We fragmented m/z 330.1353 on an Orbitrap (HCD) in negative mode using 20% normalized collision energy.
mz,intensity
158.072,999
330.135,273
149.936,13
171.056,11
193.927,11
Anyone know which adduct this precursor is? [M-H]-
Which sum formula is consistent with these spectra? C19H17N5O
For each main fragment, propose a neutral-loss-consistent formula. 158.072 C9H8N3-
Single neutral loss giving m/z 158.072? C10H8N2O
Structural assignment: Cc1cc(-c2ccncc2)nn1CCNC(=O)c1cccc(C#N)c1
